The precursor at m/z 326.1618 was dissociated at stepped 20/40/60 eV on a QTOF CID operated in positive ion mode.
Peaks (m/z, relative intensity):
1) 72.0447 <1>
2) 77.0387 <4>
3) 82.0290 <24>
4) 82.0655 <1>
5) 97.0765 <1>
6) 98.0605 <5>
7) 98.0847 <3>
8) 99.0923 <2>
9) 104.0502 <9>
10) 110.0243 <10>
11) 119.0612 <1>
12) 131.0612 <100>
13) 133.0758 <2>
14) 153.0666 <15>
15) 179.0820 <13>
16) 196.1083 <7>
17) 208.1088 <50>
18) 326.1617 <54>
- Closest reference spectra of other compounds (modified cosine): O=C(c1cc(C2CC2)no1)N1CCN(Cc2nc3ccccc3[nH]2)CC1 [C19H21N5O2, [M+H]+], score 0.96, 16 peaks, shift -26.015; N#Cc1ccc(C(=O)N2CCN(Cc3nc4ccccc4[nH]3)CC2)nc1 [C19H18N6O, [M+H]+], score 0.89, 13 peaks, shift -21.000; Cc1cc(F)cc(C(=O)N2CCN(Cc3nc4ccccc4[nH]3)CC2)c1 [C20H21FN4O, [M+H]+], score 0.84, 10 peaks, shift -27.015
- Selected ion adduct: [M+H]+
- What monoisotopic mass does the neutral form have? 325.1539
- Formulas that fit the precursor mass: C14H20FN5O3 (-1.5 ppm), C17H19N5O2 (+2.0 ppm), C11H21F2N5O4 (-5.0 ppm), C10H24N5O5P (+9.3 ppm); 31 CHNOPSFCl formulas within 10 ppm
- Best-fit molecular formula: C17H19N5O2
- What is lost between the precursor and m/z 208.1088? C7H6N2
- Characteristic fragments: 77.0387 = phenyl
- Annotation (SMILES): Cc1cc(C(=O)N2CCN(Cc3nc4ccccc4[nH]3)CC2)on1
